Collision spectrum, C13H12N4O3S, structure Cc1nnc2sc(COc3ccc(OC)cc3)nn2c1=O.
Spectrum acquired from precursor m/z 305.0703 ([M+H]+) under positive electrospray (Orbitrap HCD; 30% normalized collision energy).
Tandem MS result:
TALL, over 30%: 182.0265,124.0522 [C7H8O2+]
MEDIUM, 5 to 30%: 162.0556,144.0231
SHORT, up to 5%: 69.0084,57.9873,154.0313,72.9981
